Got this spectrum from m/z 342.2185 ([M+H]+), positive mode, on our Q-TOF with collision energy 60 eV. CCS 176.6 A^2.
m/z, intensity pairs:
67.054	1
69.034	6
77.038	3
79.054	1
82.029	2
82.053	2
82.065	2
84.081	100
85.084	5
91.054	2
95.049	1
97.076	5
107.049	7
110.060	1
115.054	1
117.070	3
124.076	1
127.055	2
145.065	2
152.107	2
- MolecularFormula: C20H27N3O2
- What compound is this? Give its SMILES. CCc1nccn1C1CCCN(C(=O)CCCOc2ccccc2)C1
